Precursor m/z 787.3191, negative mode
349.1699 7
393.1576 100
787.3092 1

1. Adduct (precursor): [2M-H]-
2. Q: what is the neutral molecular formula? C21H22N4O4
3. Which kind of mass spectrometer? Bruker timsTOF Pro 2
4. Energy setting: 20 eV
5. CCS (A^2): 284.8
